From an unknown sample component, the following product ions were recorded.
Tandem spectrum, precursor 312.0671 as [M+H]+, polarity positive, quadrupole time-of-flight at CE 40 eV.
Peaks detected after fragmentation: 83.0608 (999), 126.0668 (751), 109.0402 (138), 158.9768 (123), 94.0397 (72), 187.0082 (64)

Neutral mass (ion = [M+H]+): 312.0671 - 1.0073 = 311.0598 Da.
A 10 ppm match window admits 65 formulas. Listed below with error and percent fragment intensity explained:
C9H12ClF2N5O3 +0.5 ppm, 100%
C10H10FN7O2S -0.8 ppm, 100%
C14H15Cl2N3O +1.9 ppm, 100%
C13H9N7OS +2.9 ppm, 100%
C9H17N3O5S2 -3.7 ppm, 100%
Explained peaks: C14H15Cl2N3O ties C13H9N7OS. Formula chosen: C14H15Cl2N3O (+1.9 ppm, RDBE 8).
Identify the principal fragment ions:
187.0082 C9H9Cl2+, loss of C5H7N3O
126.0668 C5H8N3O+, loss of C9H8Cl2
109.0402 C5H5N2O+, loss of C9H11Cl2N
94.0397 C4H4N3+, loss of C10H12Cl2O
83.0608 C4H7N2+, loss of C10H9Cl2NO
Proposed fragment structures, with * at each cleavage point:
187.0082 *C(C)(C)c1ccc(Cl)c(Cl)c1
126.0668 *NC(=O)c1ccnn1C
109.0402 *C(=O)c1ccnn1C
83.0608 *c1ccnn1C
Output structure Cn1nccc1C(=O)NC(C)(C)c1ccc(Cl)c(Cl)c1, formula C14H15Cl2N3O.
